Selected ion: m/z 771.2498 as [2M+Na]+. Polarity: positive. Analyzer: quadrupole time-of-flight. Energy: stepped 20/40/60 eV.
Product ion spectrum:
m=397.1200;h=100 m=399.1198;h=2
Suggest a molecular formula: C19H22N2O4S.
